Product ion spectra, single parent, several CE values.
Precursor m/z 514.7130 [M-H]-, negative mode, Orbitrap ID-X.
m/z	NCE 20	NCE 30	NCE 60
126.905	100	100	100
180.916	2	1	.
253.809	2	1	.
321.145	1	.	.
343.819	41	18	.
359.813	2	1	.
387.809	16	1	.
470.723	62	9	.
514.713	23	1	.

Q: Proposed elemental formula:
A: C7H3I3O3
Q: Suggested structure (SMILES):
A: c1(I)cc(I)c(C(=O)O)c(I)c1O
Q: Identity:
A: 3-Hydroxy-2,4,6-triiodobenzoic acid
